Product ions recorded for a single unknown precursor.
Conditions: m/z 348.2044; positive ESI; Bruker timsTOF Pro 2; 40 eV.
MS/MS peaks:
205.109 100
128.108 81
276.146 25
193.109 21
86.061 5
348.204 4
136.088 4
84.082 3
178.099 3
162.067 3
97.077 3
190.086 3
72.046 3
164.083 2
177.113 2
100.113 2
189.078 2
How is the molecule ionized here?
[M+H]+
Neutral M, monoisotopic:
347.1957
Formula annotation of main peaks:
276.146 C13H18N5O2+; 205.109 C10H13N4O+; 193.109 C9H13N4O+; 178.099 C9H12N3O+; 136.088 C7H10N3+; 128.108 C7H14NO+; 86.061 C4H8NO+; 84.082 C5H10N+
How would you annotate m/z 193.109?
C9H13N4O+
Assigned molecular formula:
C17H25N5O3
Chemical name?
5-{4-[2-(3,3-dimethylmorpholin-4-yl)acetyl]piperazin-1-yl}-2-methyl-1,3-oxazole-4-carbonitrile
Candidate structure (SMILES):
Cc1nc(C#N)c(N2CCN(C(=O)CN3CCOCC3(C)C)CC2)o1
